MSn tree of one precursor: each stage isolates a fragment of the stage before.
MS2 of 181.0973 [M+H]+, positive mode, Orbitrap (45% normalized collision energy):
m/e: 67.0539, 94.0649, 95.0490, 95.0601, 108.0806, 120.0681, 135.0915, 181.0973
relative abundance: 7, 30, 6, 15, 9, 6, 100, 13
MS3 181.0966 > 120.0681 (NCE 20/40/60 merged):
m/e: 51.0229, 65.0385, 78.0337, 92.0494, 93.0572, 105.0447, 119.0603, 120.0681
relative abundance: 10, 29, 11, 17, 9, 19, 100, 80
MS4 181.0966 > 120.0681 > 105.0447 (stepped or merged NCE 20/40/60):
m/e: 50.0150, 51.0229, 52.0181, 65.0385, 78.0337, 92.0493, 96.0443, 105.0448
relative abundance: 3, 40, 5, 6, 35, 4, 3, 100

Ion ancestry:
C9H13N2O2+ -(C2H5O2)-> C7H8N2+ -(CH3)-> C6H5N2+
Suggest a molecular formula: C9H12N2O2
Top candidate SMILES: Cn1ncc2c1CC(C(=O)O)CC2
Identify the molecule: 1-methyl-4,5,6,7-tetrahydro-1H-indazole-6-carboxylic acid
